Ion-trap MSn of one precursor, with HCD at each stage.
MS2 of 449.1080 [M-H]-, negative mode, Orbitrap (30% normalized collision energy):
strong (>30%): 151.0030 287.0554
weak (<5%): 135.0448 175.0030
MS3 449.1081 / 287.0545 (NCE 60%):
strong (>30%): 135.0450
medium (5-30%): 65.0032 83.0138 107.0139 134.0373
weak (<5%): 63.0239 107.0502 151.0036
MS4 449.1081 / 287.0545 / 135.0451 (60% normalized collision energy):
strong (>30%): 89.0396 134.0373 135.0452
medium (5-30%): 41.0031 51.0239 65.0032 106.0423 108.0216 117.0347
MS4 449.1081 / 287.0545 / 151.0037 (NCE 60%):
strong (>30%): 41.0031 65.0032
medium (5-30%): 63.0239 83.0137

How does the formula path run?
C21H21O11-, minus C6H10O5 gives C15H11O6-, minus C7H4O4 gives C8H7O2-
C21H21O11-, minus C6H10O5 gives C15H11O6-, minus C8H8O2 gives C7H3O4-
Candidate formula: C21H22O11. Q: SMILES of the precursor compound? O=C1CC(c2ccc(O)c(O)c2)Oc2cc(OC3OC(CO)C(O)C(O)C3O)cc(O)c21. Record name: Eriodictyol-7-O-glucoside.
